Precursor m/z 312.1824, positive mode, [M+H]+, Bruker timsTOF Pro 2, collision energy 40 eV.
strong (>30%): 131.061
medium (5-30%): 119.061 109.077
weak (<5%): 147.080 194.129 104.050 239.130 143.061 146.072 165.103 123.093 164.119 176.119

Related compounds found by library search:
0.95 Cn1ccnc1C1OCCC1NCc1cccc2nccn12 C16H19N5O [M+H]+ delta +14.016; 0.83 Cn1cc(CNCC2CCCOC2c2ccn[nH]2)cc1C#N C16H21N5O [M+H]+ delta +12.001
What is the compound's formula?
C17H21N5O
Annotated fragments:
131.061 C8H7N2+, 119.061 C7H7N2+, 109.077 C6H9N2+
Deduced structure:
c1cnc(C2OCCC2NCc2cccc3nccn23)n1CC
